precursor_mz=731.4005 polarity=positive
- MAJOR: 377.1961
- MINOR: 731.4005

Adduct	[2M+Na]+
Neutral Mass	354.2056
Formula	C20H26N4O2
Instrument	Bruker timsTOF Pro 2
Collision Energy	20/40/60 eV combined
Ccs	272.6
